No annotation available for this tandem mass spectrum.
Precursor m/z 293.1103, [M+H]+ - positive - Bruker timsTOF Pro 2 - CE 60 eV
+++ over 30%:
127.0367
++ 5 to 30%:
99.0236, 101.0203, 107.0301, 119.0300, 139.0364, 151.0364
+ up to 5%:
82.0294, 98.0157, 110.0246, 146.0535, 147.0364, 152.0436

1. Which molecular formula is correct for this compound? C15H14F2N2O2
2. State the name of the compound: N-{[1-(2,4-difluorophenyl)cyclopropyl]methyl}-2-(1,2-oxazol-3-yl)acetamide
3. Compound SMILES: c1cc(C2(CNC(=O)Cc3ccon3)CC2)c(F)cc1F
